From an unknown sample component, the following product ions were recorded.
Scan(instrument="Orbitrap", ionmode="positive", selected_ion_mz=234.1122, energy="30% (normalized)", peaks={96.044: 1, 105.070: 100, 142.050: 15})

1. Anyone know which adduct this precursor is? [M+H]+
2. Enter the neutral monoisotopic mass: 233.1052
3. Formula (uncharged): C13H15NO3
4. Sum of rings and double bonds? 7
5. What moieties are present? carboxylic acid, lactam, benzene ring
6. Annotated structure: Cc1ccc(CN2CC(C(=O)O)CC2=O)cc1
